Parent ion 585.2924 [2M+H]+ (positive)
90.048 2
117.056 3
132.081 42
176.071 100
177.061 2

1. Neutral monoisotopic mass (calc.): 292.1423
2. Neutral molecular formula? C15H20N2O4
3. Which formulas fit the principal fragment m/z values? 176.071 C10H10NO2+; 132.081 C9H10N+
4. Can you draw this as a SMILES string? C1COCC(NCc2ccc(N3CCOC3=O)cc2)CO1
5. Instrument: Bruker timsTOF Pro 2
6. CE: 60 eV
7. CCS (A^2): 226.8
